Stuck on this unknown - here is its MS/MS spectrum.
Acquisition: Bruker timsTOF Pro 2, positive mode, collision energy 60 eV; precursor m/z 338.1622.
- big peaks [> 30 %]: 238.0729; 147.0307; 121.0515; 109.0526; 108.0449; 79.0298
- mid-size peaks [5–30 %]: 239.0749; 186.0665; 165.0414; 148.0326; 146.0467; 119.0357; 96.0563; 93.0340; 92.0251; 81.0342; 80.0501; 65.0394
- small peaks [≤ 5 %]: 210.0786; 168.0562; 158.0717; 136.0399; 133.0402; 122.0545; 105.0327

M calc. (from [M+H]+): 338.1622 - 1.0073 = 337.1549 Da
Note: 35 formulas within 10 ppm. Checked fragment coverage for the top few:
C15H20FN5O3 -0.3 ppm, 98%
C16H24N3O3P -1.8 ppm, 98%
C18H19N5O2 +3.1 ppm, 98%
Result: C18H19N5O2 (+3.1 ppm, RDBE 12). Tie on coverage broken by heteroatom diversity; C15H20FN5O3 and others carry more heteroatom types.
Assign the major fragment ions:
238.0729 C12H8N5O+, loss of C6H12O
147.0307 C6H3N4O+, loss of C12H17NO
146.0467 C6H4N5+, loss of C12H16O2
121.0515 C5H5N4+, loss of C13H15NO2
119.0357 C5H3N4+, loss of C13H17NO2
108.0449 C6H6NO+, loss of C12H14N4O
93.0340 C6H5O+, loss of C12H15N5O
80.0501 C5H6N+, loss of C13H14N4O2
65.0394 C5H5+, loss of C13H15N5O2
Here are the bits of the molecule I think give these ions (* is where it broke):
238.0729 *c1ccc(NC(=O)c2nc3ncccn3n2)cc1
147.0307 *C(=O)c1nc2ncccn2n1
121.0515 *c1nc2ncccn2n1
119.0357 *c1nc2ncccn2n1
Final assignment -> N-[4-(cyclohexyloxy)phenyl]-[1,2,4]triazolo[1,5-a]pyrimidine-2-carboxamide, C18H19N5O2, O=C(Nc1ccc(OC2CCCCC2)cc1)c1nc2ncccn2n1
